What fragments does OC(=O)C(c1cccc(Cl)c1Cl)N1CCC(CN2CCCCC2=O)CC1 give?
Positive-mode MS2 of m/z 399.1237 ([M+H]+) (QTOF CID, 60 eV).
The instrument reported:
[174.971, 16][C7H5Cl2O+]  [160.974, 28]  [158.977, 19][C7H5Cl2+]  [118.064, 12][C8H8N+]  [112.076, 46][C6H10NO+]  [111.001, 23][C6H4Cl+]  [100.077, 33][C5H10NO+]  [98.097, 84][C6H12N+]  [96.082, 15][C6H10N+]  [84.081, 100][C5H10N+]
